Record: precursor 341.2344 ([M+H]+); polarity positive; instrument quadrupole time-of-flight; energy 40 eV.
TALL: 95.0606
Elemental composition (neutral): C20H28N4O. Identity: 1-{4-[(1-methyl-1H-pyrazol-4-yl)methyl]-1,4-diazepan-1-yl}-4-phenylbutan-1-one. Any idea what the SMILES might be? Cn1cc(CN2CCCN(C(=O)CCCc3ccccc3)CC2)cn1.
